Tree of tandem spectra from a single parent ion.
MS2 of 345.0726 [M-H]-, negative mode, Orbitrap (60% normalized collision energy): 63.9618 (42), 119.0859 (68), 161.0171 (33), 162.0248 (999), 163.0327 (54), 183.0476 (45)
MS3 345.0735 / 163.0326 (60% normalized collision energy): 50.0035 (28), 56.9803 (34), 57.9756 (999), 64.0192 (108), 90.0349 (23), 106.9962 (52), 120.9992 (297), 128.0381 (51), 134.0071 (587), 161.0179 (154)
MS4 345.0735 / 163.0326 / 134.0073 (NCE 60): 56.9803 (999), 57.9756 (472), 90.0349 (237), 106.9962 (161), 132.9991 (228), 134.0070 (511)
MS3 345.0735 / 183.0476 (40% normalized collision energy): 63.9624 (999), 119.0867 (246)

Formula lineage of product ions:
C17H17N2O2S2-, minus C9H10O2S gives C8H7N2S-, minus CH3N gives C7H4NS-
C17H17N2O2S2-, minus C8H6N2S gives C9H11O2S-
Deduce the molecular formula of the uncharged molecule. C17H18N2O2S2. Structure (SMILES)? Cc1cc(C)c(S(=O)(=O)Nc2nc3c(C)cccc3s2)c(C)c1.
